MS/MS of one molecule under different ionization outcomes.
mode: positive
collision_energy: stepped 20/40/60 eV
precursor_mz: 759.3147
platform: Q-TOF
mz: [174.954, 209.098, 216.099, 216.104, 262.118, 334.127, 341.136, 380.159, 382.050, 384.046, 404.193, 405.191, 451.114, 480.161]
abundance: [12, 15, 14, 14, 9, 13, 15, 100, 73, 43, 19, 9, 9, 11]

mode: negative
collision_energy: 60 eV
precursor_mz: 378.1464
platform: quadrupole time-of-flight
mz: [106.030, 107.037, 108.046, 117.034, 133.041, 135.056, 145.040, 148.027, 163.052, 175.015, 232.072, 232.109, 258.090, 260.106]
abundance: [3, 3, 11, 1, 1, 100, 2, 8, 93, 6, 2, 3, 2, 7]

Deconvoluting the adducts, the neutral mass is 379.1537 from 759.3147 as [2M+H]+, 379.1537 from 378.1464 as [M-H]-.
FORMULA: C21H21N3O4
FRAGMENTS: from the [2M+H]+ precursor, 380.159 C21H22N3O4+; 262.118 C13H16N3O3+; 216.104 C13H14NO2+
SMILES: Cn1c(=O)oc2ccc(NC(=O)C3CCCN3C(=O)Cc3ccccc3)cc21
